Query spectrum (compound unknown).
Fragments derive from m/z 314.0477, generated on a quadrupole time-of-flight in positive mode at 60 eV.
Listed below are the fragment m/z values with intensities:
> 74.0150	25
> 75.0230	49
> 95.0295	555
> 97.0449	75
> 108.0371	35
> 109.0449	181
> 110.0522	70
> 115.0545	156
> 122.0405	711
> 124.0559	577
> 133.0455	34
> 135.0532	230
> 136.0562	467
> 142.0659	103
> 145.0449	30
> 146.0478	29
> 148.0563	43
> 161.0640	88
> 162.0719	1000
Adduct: [M+H]+
Neutral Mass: 313.0396
Precursor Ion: C11H12F4NO3S+
Fragments: 162.0719 C10H9FN+; 136.0562 C8H7FN+; 124.0559 C7H7FN+; 122.0405 C7H5FN+; 95.0295 C6H4F+
Diagnostic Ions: 109.0449 = fluorobenzyl
Formula: C11H11F4NO3S
Rdbe: 5
Groups: sulfone; alcohol; aniline nitrogen; benzene ring; pyrrolidine; trifluoromethyl; aryl fluoride
Smiles: c1(S(=O)(=O)C(F)(F)F)cc(F)ccc1N1CCC(O)C1
